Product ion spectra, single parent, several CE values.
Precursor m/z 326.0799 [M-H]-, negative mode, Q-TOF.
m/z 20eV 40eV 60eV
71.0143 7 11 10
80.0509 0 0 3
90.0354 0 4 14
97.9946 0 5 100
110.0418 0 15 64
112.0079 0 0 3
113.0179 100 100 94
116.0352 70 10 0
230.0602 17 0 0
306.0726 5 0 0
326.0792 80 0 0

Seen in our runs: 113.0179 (C4H5N2S-) tops the low-energy scan, 97.9946 (C3H2N2S-) tops the high-energy scan.
{"formula": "C11H16F3N3O3S", "smiles": "Cc1csc(NC(=O)N(CCC(F)(F)F)CC(O)CO)n1", "name": "3-[(2S)-2,3-dihydroxypropyl]-1-(4-methyl-1,3-thiazol-2-yl)-3-(3,3,3-trifluoropropyl)urea"}
